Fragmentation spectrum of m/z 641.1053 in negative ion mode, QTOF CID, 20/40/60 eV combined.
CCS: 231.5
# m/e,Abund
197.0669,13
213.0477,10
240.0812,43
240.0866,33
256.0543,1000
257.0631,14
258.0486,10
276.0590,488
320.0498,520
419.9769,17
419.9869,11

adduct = [2M-H]-
formula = C16H13ClFNO3
smiles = O=C(O)Cc1cccc(NC(=O)Cc2c(F)cccc2Cl)c1
